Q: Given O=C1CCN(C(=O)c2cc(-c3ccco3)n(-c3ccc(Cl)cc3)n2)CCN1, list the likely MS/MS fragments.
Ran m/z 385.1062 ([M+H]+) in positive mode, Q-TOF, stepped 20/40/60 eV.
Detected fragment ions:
97.076 33 C5H9N2+
98.060 119 C5H8NO+
179.061 284 C12H7N2+
180.068 160 C12H8N2+
208.064 200
270.044 193 C14H9ClN3O+
271.029 999 C14H8ClN2O2+
313.086 298 C16H14ClN4O+
314.072 329 C16H13ClN3O2+
343.096 92 C17H16ClN4O2+
367.096 76 C19H16ClN4O2+
385.108 962 C19H18ClN4O3+
